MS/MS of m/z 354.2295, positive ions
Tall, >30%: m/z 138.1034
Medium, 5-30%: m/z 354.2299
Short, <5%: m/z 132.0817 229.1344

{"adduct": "[M+H]+", "formula": "C20H27N5O", "fragments": "138.1034 C7H12N3+", "groups": "amide, tertiary amine, benzene ring, imidazole", "smiles": "CN(C)c1ncc(CN2Cc3ccccc3CC2C(=O)NC2CC2)n1C", "instrument": "Bruker timsTOF Pro 2", "collision_energy": "20 eV", "ccs": "185.8"}
